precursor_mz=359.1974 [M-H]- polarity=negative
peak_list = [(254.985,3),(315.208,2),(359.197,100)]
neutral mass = 360.2049
formula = C20H28N2O4
groups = carboxylic acid, amide, benzene ring, piperidine
smiles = C(=O)(C1CCN(C(=O)CCc2ccc(C(=O)O)cc2)CC1)N(C)C(C)C
instrument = Orbitrap ID-X
collision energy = 20% (normalized)
